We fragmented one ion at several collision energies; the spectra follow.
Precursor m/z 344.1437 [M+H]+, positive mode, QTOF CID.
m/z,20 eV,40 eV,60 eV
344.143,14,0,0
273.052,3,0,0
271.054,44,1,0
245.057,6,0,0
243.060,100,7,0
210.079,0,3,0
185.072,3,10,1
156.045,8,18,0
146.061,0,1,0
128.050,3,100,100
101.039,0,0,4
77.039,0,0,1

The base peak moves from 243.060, C13H11N2OS+, at the lowest energy to 128.050, C9H6N+, at the highest.
Fragments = 271.054 C14H11N2O2S+, 243.060 C13H11N2OS+, 156.045 C10H6NO+, 128.050 C9H6N+
Formula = C18H21N3O2S
Smiles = CC(C)N(C)C(=O)C1CSCN1C(=O)c1ccc2ccccc2n1
